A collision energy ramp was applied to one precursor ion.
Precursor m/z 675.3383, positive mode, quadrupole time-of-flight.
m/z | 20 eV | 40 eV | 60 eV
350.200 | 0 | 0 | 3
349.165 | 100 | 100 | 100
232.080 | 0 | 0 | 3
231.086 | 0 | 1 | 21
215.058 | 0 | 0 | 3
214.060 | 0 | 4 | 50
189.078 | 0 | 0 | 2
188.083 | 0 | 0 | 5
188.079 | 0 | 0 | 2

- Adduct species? [2M+Na]+
- Formula: C18H22N4O2
- Candidate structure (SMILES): CN(C)C(=O)c1cc(NC(=O)NC(C)(C)c2ccccc2)ccn1
